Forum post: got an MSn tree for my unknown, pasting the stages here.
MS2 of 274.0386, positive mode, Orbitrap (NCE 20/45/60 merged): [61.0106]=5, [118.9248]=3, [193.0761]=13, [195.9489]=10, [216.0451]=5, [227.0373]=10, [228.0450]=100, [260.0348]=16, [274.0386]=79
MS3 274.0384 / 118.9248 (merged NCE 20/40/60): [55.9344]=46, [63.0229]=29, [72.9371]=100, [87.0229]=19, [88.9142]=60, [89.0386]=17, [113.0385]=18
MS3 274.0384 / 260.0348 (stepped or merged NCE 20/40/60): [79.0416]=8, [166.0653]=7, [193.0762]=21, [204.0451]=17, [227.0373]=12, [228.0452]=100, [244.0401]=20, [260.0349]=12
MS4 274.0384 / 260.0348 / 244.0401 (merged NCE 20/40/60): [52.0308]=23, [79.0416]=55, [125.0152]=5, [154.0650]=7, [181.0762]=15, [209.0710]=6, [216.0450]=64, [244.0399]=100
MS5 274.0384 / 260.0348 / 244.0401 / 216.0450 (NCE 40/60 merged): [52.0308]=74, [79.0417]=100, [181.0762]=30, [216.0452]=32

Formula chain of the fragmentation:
C13H9ClN3O2+, minus N gives C13H9ClN2O2+, minus O gives C13H9ClN2O+, minus CO gives C12H9ClN2+
1. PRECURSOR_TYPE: [M+H]+
2. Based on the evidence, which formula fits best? C13H8ClN3O2
3. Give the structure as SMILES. O=[N+]([O-])c1ccc2nc(-c3ccc(Cl)cc3)[nH]c2c1
